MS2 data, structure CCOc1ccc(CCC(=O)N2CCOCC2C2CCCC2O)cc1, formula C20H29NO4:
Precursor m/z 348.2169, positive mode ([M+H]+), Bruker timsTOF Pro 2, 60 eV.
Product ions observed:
ABUNDANT (over 30%):
107.0502 [C7H7O+]
LESS ABUNDANT (5 to 30%):
77.0391 [C6H5+], 86.0610 [C4H8NO+], 135.0814 [C9H11O+]
LOW ABUNDANCE (up to 5%):
121.0652 [C8H9O+], 154.1242 [C9H16NO+]
CCS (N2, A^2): 271.5
